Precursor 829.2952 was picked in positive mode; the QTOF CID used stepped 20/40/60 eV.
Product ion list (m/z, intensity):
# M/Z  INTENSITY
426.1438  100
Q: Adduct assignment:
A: [2M+Na]+
Q: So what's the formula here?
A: C23H21N3O4
